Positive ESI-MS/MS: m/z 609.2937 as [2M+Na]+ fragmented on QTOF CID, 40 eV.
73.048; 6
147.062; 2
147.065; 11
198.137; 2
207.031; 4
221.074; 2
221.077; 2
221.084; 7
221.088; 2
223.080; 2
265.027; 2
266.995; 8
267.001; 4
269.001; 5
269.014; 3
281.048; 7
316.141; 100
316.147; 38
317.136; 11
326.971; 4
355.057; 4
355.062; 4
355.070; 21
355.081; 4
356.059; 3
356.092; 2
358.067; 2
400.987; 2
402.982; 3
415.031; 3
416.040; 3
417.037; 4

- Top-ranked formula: C18H19N3O
- Elemental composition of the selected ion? C36H38N6NaO2+
- Top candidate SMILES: Cc1cccc(NC(C)C(=O)Nc2cccc(C#N)c2)c1C
